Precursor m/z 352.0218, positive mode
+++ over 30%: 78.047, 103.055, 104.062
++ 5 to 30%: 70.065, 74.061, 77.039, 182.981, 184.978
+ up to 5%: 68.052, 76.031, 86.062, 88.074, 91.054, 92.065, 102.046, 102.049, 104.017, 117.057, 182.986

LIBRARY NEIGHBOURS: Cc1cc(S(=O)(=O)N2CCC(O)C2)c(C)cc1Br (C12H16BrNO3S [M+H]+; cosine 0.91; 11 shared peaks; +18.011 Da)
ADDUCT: [M+H]+
NEUTRAL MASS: 351.0140
FORMULA: C12H18BrNO4S
PRECURSOR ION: C12H19BrNO4S+
DIAGNOSTIC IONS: 77.039 = phenyl
SMILES: Cc1cc(C)c(S(=O)(=O)N(CCO)CCO)cc1Br
NAME: 5-bromo-N,N-bis(2-hydroxyethyl)-2,4-dimethylbenzene-1-sulfonamide
INSTRUMENT: Bruker timsTOF Pro 2
COLLISION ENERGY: 60 eV
CCS: 164.8
